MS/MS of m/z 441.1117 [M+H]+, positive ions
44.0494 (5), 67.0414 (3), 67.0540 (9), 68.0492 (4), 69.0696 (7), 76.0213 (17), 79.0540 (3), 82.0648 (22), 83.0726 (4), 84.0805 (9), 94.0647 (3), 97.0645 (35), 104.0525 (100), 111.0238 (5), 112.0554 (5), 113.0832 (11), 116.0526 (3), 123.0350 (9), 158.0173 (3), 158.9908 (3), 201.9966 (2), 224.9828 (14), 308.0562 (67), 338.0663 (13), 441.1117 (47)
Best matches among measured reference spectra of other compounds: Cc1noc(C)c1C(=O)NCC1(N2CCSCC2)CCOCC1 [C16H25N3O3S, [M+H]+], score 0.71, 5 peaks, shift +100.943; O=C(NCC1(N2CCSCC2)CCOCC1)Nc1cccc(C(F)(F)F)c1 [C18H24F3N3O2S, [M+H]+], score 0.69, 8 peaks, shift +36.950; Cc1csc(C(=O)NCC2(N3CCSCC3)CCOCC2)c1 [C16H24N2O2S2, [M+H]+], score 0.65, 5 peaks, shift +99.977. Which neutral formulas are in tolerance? C17H23F3N2O4S2 (-1.6 ppm), C15H17FN8O5S (+4.0 ppm), C17H14FN10O2P (+4.9 ppm); 159 CHNOPSFCl formulas within 5 ppm. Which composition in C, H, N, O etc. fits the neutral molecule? C17H23F3N2O4S2. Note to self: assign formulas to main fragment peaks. 308.0562 C12H13F3NO3S+, 104.0525 C4H10NS+, 97.0645 C6H9O+, 82.0648 C5H8N+, 76.0213 C2H6NS+. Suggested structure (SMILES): O=S(=O)(NCC1(N2CCSCC2)CCOCC1)c1ccccc1OC(F)(F)F. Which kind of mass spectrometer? Orbitrap ID-X. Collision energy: merged NCE 20/30/60.
